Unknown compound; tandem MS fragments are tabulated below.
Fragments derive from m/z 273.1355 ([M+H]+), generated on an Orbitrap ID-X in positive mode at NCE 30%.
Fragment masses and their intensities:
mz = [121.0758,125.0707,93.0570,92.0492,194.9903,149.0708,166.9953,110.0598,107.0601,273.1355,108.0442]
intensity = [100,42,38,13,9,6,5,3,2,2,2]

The [M+H]+ assignment implies a neutral mass of 273.1355 - 1.0073 = 272.1282 Da.
At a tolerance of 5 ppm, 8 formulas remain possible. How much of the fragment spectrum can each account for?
C11H17FN4O3 -0.9 ppm, 94%
C12H21N2O3P -2.8 ppm, 94%
C14H16N4O2 +3.3 ppm, 94%
C13H21ClN2O2 -3.4 ppm, 91%
Rather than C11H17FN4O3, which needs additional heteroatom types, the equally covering C14H16N4O2 is selected (+3.3 ppm, RDBE 9).
Identify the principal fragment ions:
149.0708 C8H9N2O+, loss of C6H8N2O
125.0707 C6H9N2O+, loss of C8H8N2O
121.0758 C7H9N2+, loss of C7H8N2O2
93.0570 C6H7N+, loss of C8H10N3O2
92.0492 C6H6N+, loss of C8H11N3O2
For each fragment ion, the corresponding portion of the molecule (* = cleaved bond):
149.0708 *C(=O)C1CCCc2cn[nH]c21
125.0707 *NOCc1cccnc1
121.0758 *C1CCCc2cn[nH]c21
93.0570 *Cc1cccnc1
These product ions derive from O=C(NOCc1cccnc1)C1CCCc2cn[nH]c21, molecular formula C14H16N4O2.
Without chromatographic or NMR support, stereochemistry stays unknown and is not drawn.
